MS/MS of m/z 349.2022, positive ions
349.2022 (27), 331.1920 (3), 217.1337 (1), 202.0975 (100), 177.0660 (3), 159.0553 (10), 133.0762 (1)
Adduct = [M+H]+
Formula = C21H24N4O
Fragments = 202.0975 C11H12N3O+, 159.0553 C9H7N2O+
Smiles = CCc1ccc(C2CNCCN2C(=O)c2nc(C)n3ccccc23)cc1
Name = 2-(4-ethylphenyl)-1-{3-methylimidazo[1,5-a]pyridine-1-carbonyl}piperazine
Instrument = Orbitrap ID-X
Collision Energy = NCE 20
